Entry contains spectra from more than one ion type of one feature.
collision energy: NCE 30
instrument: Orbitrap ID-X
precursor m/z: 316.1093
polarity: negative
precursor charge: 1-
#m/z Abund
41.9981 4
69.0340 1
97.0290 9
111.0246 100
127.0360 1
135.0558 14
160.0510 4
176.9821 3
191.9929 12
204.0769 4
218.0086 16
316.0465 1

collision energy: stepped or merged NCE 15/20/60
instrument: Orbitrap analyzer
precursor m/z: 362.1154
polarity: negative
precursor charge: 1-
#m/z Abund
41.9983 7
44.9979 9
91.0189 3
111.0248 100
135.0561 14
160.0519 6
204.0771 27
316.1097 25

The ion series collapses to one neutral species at 317.1166 from 316.1093 as [M-H]-, 317.1172 from 362.1154 as [M+HCOO]-.
FORMULA	C16H16FN3O3
FRAGMENTS	from the [M-H]- precursor, 204.0769 C10H10N3O2-; 160.0510 C8H6N3O-; 135.0558 C7H7N2O-; 111.0246 C6H4FO-; 41.9981 CNO-
SMILES	NC(=O)c1cccc(NC(=O)NCCOc2ccc(F)cc2)c1
